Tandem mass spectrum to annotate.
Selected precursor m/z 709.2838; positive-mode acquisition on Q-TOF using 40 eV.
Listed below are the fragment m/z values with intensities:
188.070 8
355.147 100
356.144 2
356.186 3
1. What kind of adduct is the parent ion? [2M+H]+
2. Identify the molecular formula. C20H19FN2O3
3. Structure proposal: C(=O)(c1ccc2c(c1)NC(=O)C2(C)C)N1CCOc2cccc(F)c2C1
